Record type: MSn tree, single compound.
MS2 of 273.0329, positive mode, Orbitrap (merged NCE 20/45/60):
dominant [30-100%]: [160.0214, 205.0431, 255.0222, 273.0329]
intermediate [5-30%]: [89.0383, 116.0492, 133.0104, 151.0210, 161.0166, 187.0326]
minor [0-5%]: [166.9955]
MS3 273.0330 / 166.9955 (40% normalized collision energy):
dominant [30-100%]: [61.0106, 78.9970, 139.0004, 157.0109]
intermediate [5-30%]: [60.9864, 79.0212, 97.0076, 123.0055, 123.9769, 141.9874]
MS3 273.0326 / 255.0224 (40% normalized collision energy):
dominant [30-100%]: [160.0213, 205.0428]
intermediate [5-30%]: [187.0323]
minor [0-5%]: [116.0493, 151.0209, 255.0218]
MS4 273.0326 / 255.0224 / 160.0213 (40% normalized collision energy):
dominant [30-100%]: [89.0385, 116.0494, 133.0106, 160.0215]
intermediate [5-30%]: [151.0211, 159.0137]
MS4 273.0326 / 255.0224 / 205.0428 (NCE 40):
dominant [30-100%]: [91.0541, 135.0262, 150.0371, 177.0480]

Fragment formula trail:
C13H9N2O3S+, minus H2O gives C13H7N2O2S+
ADDUCT	[M+H]+
FORMULA	C13H8N2O3S
SMILES	c1cccc(-c2csc3ncc(C(=O)O)c(=O)n23)c1
